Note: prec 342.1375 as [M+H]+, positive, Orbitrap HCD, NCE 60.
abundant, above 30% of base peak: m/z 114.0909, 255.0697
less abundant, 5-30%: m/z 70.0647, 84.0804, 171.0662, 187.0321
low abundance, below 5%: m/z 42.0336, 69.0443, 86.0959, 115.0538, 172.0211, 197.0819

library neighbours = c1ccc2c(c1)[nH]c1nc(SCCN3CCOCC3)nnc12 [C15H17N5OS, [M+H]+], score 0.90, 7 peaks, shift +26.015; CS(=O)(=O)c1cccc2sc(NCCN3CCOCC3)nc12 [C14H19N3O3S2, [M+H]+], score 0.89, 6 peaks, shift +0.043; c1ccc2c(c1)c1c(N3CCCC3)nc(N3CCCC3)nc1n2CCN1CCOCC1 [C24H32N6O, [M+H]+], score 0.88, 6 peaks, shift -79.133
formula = C17H19N5OS
fragments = 255.0697 C13H11N4S+; 114.0909 C6H12NO+; 84.0804 C5H10N+; 70.0647 C4H8N+; 42.0336 C2H4N+
smiles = c1ccc(-c2cc(SCCN3CCOCC3)n3ncnc3n2)cc1
name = 4-)2-)(5-Phenyl-)1,2,4(triazolo)1,5-a(pyrimidin-7-yl)sulfanyl(ethyl(morpholine
